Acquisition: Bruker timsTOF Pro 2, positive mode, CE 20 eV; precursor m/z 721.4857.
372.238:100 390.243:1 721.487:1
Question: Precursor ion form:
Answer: [2M+Na]+
Question: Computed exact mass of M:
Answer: 349.2478
Question: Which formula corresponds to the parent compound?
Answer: C18H31N5O2
Question: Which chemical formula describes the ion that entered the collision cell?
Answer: C36H62N10NaO4+
